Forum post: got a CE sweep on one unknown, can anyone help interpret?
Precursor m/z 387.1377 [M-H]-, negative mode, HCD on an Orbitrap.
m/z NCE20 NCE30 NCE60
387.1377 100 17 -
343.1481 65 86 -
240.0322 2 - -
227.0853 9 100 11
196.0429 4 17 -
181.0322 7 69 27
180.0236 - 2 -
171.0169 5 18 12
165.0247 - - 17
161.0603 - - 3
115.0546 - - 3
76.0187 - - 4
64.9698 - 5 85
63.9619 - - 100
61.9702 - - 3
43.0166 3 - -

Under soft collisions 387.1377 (C20H23N2O4S-) leads; under hard collisions 63.9619 (O2S-) leads.
Fragments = 343.1481 C19H23N2O2S-, 227.0853 C10H15N2O2S-, 196.0429 C9H10NO2S-, 181.0322 C9H9O2S-, 165.0247 C8H7NOS-, 64.9698 HO2S-, 63.9619 O2S-
Formula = C20H24N2O4S
Smiles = CN(C)C(CNS(=O)(=O)c1cc(C(=O)O)cc2c1CCC2)c1ccccc1
